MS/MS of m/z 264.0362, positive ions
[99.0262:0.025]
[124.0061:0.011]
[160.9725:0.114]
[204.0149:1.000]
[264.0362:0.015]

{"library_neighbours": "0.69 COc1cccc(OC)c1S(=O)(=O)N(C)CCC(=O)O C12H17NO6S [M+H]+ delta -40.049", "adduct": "[M+H]+", "candidate_formulas": "C8H13Cl2F2NO2 (-0.8 ppm), C9H13NO4S2 (+1.2 ppm), C10H6FN5OS (+4.6 ppm); 18 CHNOPSFCl formulas within 5 ppm", "formula": "C9H13NO4S2", "fragments": "204.0149 C7H10NO2S2+, 160.9725 C5H5O2S2+", "neutral_losses": "C2H4O2 (acetic acid) to 204.0149", "smiles": "Cc1ccc(S(=O)(=O)N(C)CCC(=O)O)s1", "instrument": "Orbitrap ID-X", "collision_energy": "NCE 15%"}
